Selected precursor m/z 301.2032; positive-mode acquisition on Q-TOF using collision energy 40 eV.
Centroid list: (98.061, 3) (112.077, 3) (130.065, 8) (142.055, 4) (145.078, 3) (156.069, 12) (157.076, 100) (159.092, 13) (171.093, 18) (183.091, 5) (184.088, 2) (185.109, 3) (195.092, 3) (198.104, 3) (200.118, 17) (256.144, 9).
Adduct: [M+H]+
Neutral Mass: 300.1950
Fragments: 200.118 C12H14N3+, 171.093 C11H11N2+, 159.092 C10H11N2+, 157.076 C10H9N2+, 156.069 C10H8N2+
Formula: C17H24N4O
Groups: tertiary amine; benzene ring; morpholine
Smiles: c12ccccc1nc(C)c(CN1CCOC(CN(C)C)C1)n2
Name: dimethyl({4-[(3-methylquinoxalin-2-yl)methyl]morpholin-2-yl}methyl)amine
